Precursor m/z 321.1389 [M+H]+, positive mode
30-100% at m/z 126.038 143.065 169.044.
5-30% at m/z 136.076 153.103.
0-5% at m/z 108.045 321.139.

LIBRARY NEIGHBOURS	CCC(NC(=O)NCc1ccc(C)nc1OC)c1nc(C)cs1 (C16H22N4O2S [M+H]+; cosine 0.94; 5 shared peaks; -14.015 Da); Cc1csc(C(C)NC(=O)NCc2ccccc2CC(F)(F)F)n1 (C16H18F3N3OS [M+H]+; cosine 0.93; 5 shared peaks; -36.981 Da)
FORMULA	C15H20N4O2S
FRAGMENTS	169.044 C7H9N2OS+, 153.103 C8H13N2O+, 143.065 C6H11N2S+, 136.076 C8H10NO+, 126.038 C6H8NS+
SMILES	CCOc1ncccc1CNC(=O)NC(C)c1nc(C)cs1
INSTRUMENT	Bruker timsTOF Pro 2
COLLISION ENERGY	20 eV
CCS	174.3
